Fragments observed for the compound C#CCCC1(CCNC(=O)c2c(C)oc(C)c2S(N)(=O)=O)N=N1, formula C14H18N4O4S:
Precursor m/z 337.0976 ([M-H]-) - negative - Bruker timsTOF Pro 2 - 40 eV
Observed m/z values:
61.972 | 12 "NOS-";
63.963 | 6 "O2S-";
77.966 | 5 "NO2S-";
78.975 | 5 "HNO2S-";
79.982 | 100 "H2NO2S-";
93.034 | 3 "C6H5O-";
137.036 | 3
Collision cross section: 175.8
